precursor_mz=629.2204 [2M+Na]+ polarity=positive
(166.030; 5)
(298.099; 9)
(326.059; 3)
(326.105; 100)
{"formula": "C14H17N5OS", "fragments": "326.105 C14H17N5NaOS+; 166.030 C6H9NNaOS+", "groups": "lactam; thioether; benzene ring", "smiles": "O=C1NCCCCC1SCc1nnnn1-c1ccccc1", "instrument": "Bruker timsTOF Pro 2", "collision_energy": "40 eV", "ccs": "247.4"}
